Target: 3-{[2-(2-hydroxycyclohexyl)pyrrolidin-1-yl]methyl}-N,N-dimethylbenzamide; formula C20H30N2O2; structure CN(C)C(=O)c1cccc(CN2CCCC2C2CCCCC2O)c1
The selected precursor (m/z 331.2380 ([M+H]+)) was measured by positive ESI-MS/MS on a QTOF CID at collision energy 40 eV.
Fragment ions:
high, >30%	119.0492 162.0916
mid, 5-30%	91.0546 150.1281 191.1189 231.1499 313.2283 331.2391
